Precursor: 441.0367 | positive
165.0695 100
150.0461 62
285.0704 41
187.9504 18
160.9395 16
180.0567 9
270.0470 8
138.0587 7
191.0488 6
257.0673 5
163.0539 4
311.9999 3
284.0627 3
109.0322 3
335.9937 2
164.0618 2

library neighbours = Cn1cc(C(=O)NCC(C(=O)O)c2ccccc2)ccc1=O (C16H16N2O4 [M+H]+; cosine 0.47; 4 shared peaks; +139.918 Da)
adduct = [M+H]+
formula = C17H15BrF2N4O3
class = Benzoic acids and derivatives
name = Binimetinib
smiles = Cn1cnc2c(F)c(Nc3ccc(Br)cc3F)c(C(=O)NOCCO)cc21
instrument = Orbitrap ID-X
collision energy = NCE 60
